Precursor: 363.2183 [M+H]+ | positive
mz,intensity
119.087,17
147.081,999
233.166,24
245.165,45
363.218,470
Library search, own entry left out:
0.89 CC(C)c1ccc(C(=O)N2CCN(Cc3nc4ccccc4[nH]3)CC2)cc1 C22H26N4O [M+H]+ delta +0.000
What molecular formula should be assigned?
C22H26N4O
Deduce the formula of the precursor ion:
C22H27N4O+
Assign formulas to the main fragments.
245.165 C15H21N2O+, 147.081 C10H11O+
Q: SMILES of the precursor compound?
Cc1cc(C)c(C(=O)N2CCN(Cc3nc4ccccc4[nH]3)CC2)c(C)c1
Which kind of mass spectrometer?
Bruker timsTOF Pro 2
CE:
20 eV
Collision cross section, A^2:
190.1
